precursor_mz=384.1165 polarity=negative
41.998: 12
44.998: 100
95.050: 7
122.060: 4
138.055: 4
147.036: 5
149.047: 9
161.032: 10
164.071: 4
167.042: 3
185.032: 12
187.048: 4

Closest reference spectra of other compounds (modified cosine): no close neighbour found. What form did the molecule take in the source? [M+HCOO]-. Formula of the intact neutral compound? C16H16F3N3O2. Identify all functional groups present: amide; pyridine; furan; trifluoromethyl. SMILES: Cc1cc(C(=O)NC2CN(c3cc(C(F)(F)F)ccn3)C2)c(C)o1. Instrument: Orbitrap ID-X. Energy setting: NCE 60.
